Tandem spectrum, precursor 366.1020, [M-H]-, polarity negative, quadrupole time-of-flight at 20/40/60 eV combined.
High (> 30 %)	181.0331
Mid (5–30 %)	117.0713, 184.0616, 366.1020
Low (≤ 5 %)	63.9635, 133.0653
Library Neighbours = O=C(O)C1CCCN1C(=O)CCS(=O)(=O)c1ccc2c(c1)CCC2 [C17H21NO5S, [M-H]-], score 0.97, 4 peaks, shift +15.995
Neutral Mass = 367.1090
Candidate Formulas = C17H21NO6S (+0.9 ppm), C15H24ClFNO4P (-6.2 ppm), C13H23ClFN5S2 (+6.9 ppm); 108 CHNOPSFCl formulas within 10 ppm
Formula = C17H21NO6S
Smiles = O=C(O)C1CN(C(=O)CCS(=O)(=O)c2ccc3c(c2)CCC3)CCO1
